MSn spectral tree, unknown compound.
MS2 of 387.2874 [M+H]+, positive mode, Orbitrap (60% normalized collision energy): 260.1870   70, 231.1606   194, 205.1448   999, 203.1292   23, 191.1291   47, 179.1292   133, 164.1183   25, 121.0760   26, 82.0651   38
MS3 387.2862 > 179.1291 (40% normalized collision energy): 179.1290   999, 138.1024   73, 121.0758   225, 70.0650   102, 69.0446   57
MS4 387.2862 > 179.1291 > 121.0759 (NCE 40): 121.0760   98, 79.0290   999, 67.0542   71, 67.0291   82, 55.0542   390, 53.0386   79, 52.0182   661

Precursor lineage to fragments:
C21H35N6O+ -(C12H20N2O)-> C9H15N4+ -(C2H6N2)-> C7H9N2+
Q: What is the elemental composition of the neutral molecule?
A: C21H34N6O
Q: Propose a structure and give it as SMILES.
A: Cc1nc(N2CCCC2)cc(N2CCN(CC(=O)N3CCCCCC3)CC2)n1
